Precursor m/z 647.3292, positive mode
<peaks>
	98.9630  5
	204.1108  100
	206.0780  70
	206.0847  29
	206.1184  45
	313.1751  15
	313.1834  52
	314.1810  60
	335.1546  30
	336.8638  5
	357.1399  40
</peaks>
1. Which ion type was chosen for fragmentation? [2M+Na]+
2. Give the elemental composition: C16H20N6O
3. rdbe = 10
4. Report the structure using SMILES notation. Cc1nnccc1C(=O)N1CCCC1Cn1cc(C2CC2)nn1
5. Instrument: Bruker timsTOF Pro 2
6. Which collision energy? 40 eV
7. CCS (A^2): 238.3
